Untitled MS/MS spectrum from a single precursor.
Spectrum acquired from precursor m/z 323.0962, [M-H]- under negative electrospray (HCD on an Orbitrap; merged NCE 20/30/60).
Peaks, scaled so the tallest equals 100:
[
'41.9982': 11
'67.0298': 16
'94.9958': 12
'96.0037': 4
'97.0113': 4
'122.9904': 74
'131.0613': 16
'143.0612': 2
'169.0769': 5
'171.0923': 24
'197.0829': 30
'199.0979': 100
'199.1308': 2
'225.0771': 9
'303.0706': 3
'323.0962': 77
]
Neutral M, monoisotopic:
324.1045
Assign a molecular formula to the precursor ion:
C17H15N4OS-
Write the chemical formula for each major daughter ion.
199.0979 C11H11N4-; 197.0829 C11H9N4-; 131.0613 C8H7N2-; 122.9904 C6H3OS-; 67.0298 C3H3N2-
The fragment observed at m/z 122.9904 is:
C6H3OS-
Which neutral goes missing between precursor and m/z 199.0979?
C6H4OS
Are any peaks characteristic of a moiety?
41.9982 = cyanate
Formula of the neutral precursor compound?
C17H16N4OS
Number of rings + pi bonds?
12
Structural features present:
amide, benzene ring, thiophene, imidazole
What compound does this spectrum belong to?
N'-{1-[4-(1H-imidazol-1-yl)phenyl]ethylidene}-2-(2-thienyl)acetohydrazide
Assigned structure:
CC(=NNC(=O)Cc1cccs1)c1ccc(-n2ccnc2)cc1
